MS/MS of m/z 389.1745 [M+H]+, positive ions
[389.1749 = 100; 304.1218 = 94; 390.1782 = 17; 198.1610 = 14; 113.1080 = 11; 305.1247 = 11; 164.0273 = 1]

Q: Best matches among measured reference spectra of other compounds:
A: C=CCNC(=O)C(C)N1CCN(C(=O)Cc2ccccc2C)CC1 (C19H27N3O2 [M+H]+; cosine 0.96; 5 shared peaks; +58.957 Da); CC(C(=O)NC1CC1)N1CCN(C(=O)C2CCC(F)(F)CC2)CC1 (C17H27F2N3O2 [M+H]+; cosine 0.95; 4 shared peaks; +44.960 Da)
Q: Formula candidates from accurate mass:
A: C12H27Cl2FN8O (+0.9 ppm), C20H25ClN4O2 (+1.6 ppm), C14H29FN2O7S (-1.9 ppm), C19H26F2O6 (-6.5 ppm), C16H29N4O3PS (-6.6 ppm); 107 CHNOPSFCl formulas within 10 ppm
Q: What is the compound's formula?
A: C20H25ClN4O2
Q: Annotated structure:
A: CC(C(=O)NC1CC1)N1CCN(C(=O)Cc2c[nH]c3ccc(Cl)cc23)CC1
Q: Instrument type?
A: Bruker timsTOF Pro 2
Q: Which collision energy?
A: 20 eV
Q: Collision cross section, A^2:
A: 190.8
